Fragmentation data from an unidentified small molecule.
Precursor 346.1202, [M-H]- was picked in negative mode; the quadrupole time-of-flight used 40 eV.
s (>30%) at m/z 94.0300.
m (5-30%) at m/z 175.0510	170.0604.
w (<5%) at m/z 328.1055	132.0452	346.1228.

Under [M-H]-, neutral M equals 346.1202 + 1.0073 = 347.1275 Da.
Neutral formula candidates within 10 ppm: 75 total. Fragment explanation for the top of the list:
C20H17N3O3 +1.4 ppm, 100%
C10H15F2N9O3 +2.5 ppm, 100%
C12H21N5O5S +3.3 ppm, 100%
C15H18ClN7O +3.9 ppm, 100%
Tie-break: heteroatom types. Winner C20H17N3O3 (+1.4 ppm, RDBE 14); runner-up C10H15F2N9O3 needs more element kinds.
Identify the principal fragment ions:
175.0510 C9H7N2O2-, loss of C11H9NO
170.0604 C11H8NO-, loss of C9H8N2O2
94.0300 C5H4NO-, loss of C15H12N2O2
Bond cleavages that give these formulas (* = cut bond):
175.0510 *C(=O)Nc1cccc(C(N)=O)c1C
170.0604 *c1cccc(Oc2ccncc2)c1
94.0300 *Oc1ccncc1
Hence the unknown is Cc1c(NC(=O)c2cccc(Oc3ccncc3)c2)cccc1C(N)=O, corresponding to C20H17N3O3.
